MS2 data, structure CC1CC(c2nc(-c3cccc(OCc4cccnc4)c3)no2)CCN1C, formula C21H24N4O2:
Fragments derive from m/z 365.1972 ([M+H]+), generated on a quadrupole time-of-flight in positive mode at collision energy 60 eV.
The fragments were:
mz,intensity
93.0574,100
112.1126,59
140.1063,34
83.0852,30
98.0601,27
96.0816,21
110.0964,15
81.0706,13
107.0723,10
92.0503,10
108.0803,10
99.0686,9
CCS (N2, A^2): 182.0
